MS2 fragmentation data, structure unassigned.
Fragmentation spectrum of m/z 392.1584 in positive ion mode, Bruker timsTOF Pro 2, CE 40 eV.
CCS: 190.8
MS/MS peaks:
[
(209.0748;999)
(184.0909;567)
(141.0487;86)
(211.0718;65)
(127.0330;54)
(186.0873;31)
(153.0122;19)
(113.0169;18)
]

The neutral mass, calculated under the [M+H]+ assumption, is 392.1584 - 1.0073 = 391.1511 Da.
formula_candidates=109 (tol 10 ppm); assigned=C18H25N5OS2; error=+2.7 ppm; rdbe=9
Assigned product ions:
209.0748 C10H13N2OS+, loss of C8H13N3S
184.0909 C8H14N3S+, loss of C10H12N2OS
141.0487 C6H9N2S+, loss of C12H17N3OS
127.0330 C5H7N2S+, loss of C13H19N3OS
Explained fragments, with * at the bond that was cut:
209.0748 *C(=O)Nc1nc2c(s1)CC(CC)CC2
184.0909 *N1CCCN(c2nccs2)CC1
Final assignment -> N-(6-ethyl-4,5,6,7-tetrahydro-1,3-benzothiazol-2-yl)-4-(1,3-thiazol-2-yl)-1,4-diazepane-1-carboxamide, C18H25N5OS2, CCC1CCc2nc(NC(=O)N3CCCN(c4nccs4)CC3)sc2C1
